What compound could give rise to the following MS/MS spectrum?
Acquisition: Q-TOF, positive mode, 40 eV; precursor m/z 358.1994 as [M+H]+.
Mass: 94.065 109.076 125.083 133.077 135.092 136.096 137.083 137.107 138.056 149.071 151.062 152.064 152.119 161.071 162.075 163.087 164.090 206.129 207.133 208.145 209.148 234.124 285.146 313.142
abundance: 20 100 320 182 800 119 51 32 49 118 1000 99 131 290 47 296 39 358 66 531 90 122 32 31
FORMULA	C17H23N7O2
SMILES	C1(C(=O)Nc2nncn2C2CC2)CC(=O)N(CC)C1c1cnn(C)c1C
